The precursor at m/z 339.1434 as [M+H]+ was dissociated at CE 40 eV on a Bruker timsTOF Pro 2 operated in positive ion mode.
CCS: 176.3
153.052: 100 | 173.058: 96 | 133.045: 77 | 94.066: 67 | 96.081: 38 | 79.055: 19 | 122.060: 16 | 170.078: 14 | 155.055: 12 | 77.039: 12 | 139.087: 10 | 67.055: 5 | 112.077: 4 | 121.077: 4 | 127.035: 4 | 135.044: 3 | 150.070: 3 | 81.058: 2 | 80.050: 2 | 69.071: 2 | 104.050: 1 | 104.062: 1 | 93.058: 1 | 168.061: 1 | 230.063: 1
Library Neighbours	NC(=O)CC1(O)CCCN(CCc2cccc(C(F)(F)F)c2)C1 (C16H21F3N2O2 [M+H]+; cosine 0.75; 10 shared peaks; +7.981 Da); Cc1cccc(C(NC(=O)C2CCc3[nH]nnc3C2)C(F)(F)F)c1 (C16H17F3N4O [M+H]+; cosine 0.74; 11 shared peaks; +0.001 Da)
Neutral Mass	338.1354
Candidate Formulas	C18H21ClF2N2 (0.0 ppm), C8H19ClF4N8 (+1.2 ppm), C11H23N4O6P (+1.8 ppm), C16H17F3N4O (+2.0 ppm); 57 CHNOPSFCl formulas within 10 ppm
Formula	C16H17F3N4O
Fragments	173.058 C9H8F3+, 170.078 C9H10F2N+, 153.052 C9H7F2+, 133.045 C9H6F+, 112.077 C6H10NO+, 96.081 C6H10N+, 94.066 C6H8N+, 67.055 C5H7+
Groups	amide; benzene ring; trifluoromethyl
Smiles	CC(NC(=O)C1CCc2[nH]nnc2C1)c1ccc(C(F)(F)F)cc1
